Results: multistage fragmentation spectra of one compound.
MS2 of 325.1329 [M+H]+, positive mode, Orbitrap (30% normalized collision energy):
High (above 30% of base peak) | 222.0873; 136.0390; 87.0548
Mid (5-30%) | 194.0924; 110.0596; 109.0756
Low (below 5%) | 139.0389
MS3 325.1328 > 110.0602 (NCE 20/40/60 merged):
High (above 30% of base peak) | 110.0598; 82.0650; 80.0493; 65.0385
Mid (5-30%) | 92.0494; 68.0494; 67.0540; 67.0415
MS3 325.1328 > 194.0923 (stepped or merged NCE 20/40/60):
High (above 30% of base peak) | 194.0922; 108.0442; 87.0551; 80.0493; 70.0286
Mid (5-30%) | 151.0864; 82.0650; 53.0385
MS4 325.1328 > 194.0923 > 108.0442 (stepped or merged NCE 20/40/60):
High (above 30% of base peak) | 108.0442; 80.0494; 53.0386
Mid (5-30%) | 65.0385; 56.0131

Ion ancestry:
C14H21N4O3S+ -(C8H13N3O2S)-> C6H8NO+
C14H21N4O3S+ -(C5H9NOS)-> C9H12N3O2+ -(C3H6N2O)-> C6H6NO+
1. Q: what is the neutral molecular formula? C14H20N4O3S
2. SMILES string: O=C1NCCN1C(=O)NCC(c1ccco1)N1CCSCC1
